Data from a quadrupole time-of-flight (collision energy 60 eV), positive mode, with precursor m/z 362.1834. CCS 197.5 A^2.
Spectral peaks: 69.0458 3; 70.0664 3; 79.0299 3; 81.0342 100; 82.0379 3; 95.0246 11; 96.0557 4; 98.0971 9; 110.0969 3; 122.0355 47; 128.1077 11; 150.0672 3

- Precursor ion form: [M+H]+
- So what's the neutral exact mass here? 361.1750
- Formulas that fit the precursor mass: C10H29ClN7O3P (+0.9 ppm), C17H23N5O4 (+3.1 ppm), C15H31ClF2NO2P (+3.4 ppm), C15H23N9S (-9.9 ppm); 54 CHNOPSFCl formulas within 10 ppm
- What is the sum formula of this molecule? C17H23N5O4
- Assign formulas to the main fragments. 128.1077 C7H14NO+; 122.0355 C5H4N3O+; 98.0971 C6H12N+; 96.0557 C4H6N3+; 95.0246 C4H3N2O+; 81.0342 C5H5O+
- Identify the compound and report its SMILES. CC1CN(C(=O)Cn2cc(NC(=O)NCc3ccco3)cn2)CC(C)O1
